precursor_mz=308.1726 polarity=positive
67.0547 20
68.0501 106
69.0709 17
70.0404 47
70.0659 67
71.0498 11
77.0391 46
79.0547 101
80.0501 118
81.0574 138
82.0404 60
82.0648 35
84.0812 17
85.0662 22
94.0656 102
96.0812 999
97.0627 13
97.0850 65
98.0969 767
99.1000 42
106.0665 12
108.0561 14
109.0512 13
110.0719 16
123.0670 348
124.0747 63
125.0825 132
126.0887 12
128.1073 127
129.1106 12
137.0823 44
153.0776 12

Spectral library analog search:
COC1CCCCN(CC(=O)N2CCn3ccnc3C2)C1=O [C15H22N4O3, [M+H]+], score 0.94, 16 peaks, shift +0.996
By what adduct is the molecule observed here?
[M+H]+
Molecule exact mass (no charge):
307.1644
What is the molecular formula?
C14H21N5O3
Proposed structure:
C1(OC)CCCCN(CC(=O)N2CCn3cnnc3C2)C1=O
Instrument:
Bruker timsTOF Pro 2
Energy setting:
60 eV
CCS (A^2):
168.3
